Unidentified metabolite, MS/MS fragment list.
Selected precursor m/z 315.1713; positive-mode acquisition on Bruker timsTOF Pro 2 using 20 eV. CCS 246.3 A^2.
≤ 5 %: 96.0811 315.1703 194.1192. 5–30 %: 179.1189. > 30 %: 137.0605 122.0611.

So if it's [M+H]+, the molecule itself is 315.1713 - 1.0073 = 314.1640 Da.
There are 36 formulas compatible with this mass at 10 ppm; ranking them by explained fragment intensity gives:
C15H23FN2O4 -0.5 ppm, 100%
C11H22N8OS +0.9 ppm, 100%
C18H22N2O3 +3.1 ppm, 100%
C13H23ClN6O +5.8 ppm, 100%
Parsimony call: C18H22N2O3 (+3.1 ppm, RDBE 9) beats C15H23FN2O4, which covers the fragments equally but needs more heteroatom kinds.
Peak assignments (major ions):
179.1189 C10H15N2O+, loss of C8H8O2
137.0605 C8H9O2+, loss of C10H14N2O
122.0611 C7H8NO+, loss of C11H15NO2
Bond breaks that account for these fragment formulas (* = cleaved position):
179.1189 *N(C(=O)c1[nH]c(C)cc1C)C1CC1
137.0605 *Cc1ccc(O)c(OC)c1
122.0611 *C(=O)c1[nH]c(C)cc1C
The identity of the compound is COc1cc(CN(C(=O)c2[nH]c(C)cc2C)C2CC2)ccc1O, formula C18H22N2O3.
